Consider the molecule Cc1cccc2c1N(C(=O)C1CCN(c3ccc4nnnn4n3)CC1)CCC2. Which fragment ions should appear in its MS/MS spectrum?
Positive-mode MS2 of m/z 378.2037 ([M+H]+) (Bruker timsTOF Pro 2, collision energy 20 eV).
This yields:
378.2046;100% C20H24N7O+
322.1921;56%
295.1806;22%
175.0878;7%
148.1127;4% C10H14N+
147.0927;25% C9H11N2+
120.0817;16% C8H10N+
